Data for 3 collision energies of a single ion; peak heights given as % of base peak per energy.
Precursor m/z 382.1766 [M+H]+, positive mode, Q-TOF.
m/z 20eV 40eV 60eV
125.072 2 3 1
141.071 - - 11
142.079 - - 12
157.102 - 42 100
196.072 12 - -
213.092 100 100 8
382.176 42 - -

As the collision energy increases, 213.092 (C14H13O2+) gives way to 157.102 (C12H13+) as the dominant ion.
FORMULA: C21H23N3O4
SMILES: CC(C)c1cccc(-c2ccc(C(=O)N3CCCC4(C3)NC(=O)NC4=O)o2)c1
